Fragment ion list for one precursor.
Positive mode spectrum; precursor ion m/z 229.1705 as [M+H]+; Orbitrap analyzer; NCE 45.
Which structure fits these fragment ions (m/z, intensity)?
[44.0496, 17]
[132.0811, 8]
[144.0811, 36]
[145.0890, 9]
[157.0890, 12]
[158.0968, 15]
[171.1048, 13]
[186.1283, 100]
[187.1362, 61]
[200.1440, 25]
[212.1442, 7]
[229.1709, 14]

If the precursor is [M+H]+, then M = 229.1705 - 1.0073 = 228.1632 Da.
3 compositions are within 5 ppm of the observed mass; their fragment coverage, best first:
C15H20N2 +2.5 ppm, 100%
C5H18F2N8 +4.3 ppm, 74%
C12H21FN2O -2.5 ppm, 6%
In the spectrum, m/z 187.1362 is attributed to C13H17N+ from C15H20N2, which C5H18F2N8 cannot reproduce.
With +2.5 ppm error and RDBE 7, C15H20N2 fits the fragments better than the alternatives.
Main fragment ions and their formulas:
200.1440 C14H18N+, loss of CH3N
187.1362 C13H17N+, loss of C2H4N
186.1283 C13H16N+, loss of C2H5N
171.1048 C12H13N+, loss of C3H8N
158.0968 C11H12N+, loss of C4H9N
144.0811 C10H10N+, loss of C5H11N
44.0496 C2H6N+, loss of C13H15N
Substructures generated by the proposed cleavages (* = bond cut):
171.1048 *c1cccc2c1N(*)CC1CCCC21
Conclusion: Vabicaserin, C15H20N2, c1cc2c3c(c1)C1CCCC1CN3CCNC2.
